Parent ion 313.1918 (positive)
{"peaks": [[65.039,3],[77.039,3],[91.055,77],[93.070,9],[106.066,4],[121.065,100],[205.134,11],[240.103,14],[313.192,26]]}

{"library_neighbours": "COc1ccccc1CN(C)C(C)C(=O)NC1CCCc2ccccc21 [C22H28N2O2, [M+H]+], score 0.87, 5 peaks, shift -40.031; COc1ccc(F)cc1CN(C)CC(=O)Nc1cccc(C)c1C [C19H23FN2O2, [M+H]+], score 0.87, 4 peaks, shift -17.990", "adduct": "[M+H]+", "candidate_formulas": "C14H27F3N2S (-0.6 ppm), C10H26FN6O2P (+2.0 ppm), C19H24N2O2 (+2.4 ppm), C16H28ClF3 (+4.4 ppm), C11H28N4O4S (+4.5 ppm); 26 CHNOPSFCl formulas within 10 ppm", "formula": "C19H24N2O2", "precursor_ion": "C19H25N2O2+", "neutral_losses": "C4H11N (diethylamine) to 240.103", "smiles": "CCN(CC)C(=O)c1cccc(NCc2ccccc2OC)c1", "instrument": "Bruker timsTOF Pro 2", "collision_energy": "stepped 20/40/60 eV", "ccs": "174.8"}
